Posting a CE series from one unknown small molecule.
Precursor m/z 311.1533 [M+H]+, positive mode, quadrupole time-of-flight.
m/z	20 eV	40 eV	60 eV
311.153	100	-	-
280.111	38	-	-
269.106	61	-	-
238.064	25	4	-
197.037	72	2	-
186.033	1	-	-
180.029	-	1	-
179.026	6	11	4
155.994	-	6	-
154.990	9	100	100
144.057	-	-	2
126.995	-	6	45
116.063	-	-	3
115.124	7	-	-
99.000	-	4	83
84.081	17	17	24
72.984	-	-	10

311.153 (C16H24ClN2O2+) dominates at low energy and 154.990 (C7H4ClO2+) at high energy.
Give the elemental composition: C16H23ClN2O2. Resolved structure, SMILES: CNC1CCCN(C(=O)c2cc(Cl)ccc2OC(C)C)C1.
